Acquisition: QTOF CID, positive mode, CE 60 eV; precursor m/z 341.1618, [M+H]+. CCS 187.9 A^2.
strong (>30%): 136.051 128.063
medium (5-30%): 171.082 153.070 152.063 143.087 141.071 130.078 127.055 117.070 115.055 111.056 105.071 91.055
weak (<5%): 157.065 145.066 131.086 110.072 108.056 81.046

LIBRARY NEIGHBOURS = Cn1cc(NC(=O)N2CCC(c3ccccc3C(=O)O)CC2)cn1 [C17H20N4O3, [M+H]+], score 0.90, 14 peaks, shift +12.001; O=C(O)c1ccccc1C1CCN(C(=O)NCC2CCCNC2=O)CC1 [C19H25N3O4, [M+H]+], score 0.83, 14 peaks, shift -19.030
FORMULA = C18H20N4O3
PRECURSOR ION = C18H21N4O3+
FRAGMENTS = 143.087 C11H11+; 136.051 C6H6N3O+; 128.063 C10H8+; 127.055 C10H7+; 115.055 C9H7+
SMILES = Cc1nnccc1NC(=O)N1CCC(c2ccccc2C(=O)O)CC1
